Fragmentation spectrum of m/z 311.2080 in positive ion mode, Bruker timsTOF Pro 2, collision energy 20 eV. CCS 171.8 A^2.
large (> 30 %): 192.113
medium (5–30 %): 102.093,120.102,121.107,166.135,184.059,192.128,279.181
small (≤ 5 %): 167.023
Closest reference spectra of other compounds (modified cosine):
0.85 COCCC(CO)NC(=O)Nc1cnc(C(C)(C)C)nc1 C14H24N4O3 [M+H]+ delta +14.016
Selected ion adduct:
[M+H]+
Which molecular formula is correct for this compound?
C15H26N4O3
Q: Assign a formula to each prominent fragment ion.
279.181 C14H23N4O2+; 192.128 C11H16N2O+; 192.113 C10H14N3O+; 166.135 C9H16N3+; 120.102 C5H14NO2+; 102.093 C5H12NO+
Canonical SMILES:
C(CC(CO)NC(=O)NC1CCCCC1n1cccn1)OC
What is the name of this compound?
3-(1-hydroxy-4-methoxybutan-2-yl)-1-[2-(1H-pyrazol-1-yl)cyclohexyl]urea
